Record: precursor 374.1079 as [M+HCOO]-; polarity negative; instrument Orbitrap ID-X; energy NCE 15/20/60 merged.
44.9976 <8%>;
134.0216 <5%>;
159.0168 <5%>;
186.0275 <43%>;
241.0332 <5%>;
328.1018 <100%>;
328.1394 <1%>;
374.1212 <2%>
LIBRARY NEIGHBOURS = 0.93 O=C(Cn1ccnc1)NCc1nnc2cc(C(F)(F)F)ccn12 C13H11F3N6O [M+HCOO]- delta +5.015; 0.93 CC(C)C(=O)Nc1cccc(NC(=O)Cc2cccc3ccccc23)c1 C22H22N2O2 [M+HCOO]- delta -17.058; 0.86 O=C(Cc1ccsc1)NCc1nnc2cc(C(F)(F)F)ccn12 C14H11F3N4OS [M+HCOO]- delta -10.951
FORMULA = C13H14F3N5O2
FRAGMENTS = 328.1018 C13H13F3N5O2-
SMILES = O=C(NCc1nnc2cc(C(F)(F)F)ccn12)N1CCOCC1
